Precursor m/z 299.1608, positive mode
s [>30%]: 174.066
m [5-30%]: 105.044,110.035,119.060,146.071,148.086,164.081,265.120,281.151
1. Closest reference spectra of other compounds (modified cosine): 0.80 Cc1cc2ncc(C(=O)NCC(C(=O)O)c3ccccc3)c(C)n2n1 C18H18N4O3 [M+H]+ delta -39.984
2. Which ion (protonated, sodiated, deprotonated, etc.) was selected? [M+H]+
3. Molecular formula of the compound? C15H18N6O
4. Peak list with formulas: 281.151 C15H17N6+, 265.120 C14H13N6+, 174.066 C9H8N3O+, 148.086 C8H10N3+, 146.071 C8H8N3+, 110.035 C4H4N3O+, 105.044 C6H5N2+
5. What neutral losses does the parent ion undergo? H2O (water) to 281.151
6. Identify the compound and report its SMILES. C(C)(C)c1cc(NC(=O)c2cnc3c(c2)c(C)nn3C)n[nH]1
7. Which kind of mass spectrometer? Orbitrap ID-X
8. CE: NCE 60%
